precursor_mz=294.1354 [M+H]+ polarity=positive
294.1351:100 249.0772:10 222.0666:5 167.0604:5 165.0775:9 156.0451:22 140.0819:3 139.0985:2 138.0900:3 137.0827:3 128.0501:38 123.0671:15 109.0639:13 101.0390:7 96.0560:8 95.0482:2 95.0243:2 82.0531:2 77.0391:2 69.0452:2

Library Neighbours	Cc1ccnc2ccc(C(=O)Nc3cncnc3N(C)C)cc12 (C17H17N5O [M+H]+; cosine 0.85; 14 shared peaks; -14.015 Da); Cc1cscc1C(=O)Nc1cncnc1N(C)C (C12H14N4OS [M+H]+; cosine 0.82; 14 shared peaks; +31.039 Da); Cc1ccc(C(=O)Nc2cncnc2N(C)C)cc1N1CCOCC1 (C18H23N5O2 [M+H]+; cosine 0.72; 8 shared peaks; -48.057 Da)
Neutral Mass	293.1277
Candidate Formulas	C16H15N5O (+1.6 ppm), C8H16F5N5O (+2.1 ppm), C8H19F4N5S (-5.5 ppm), C10H17F2N5O3 (-6.2 ppm); 22 CHNOPSFCl formulas within 10 ppm
Formula	C16H15N5O
Precursor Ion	C16H16N5O+
Fragments	249.0772 C14H9N4O+; 165.0775 C7H9N4O+; 156.0451 C10H6NO+; 128.0501 C9H6N+; 123.0671 C5H7N4+
Diagnostic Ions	77.0391 = phenyl
Smiles	CN(C)c1ncncc1NC(=O)c1ccc2ncccc2c1
Name	N-[4-(dimethylamino)pyrimidin-5-yl]quinoline-6-carboxamide
Instrument	Bruker timsTOF Pro 2
Collision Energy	20/40/60 eV combined
Ccs	173.5
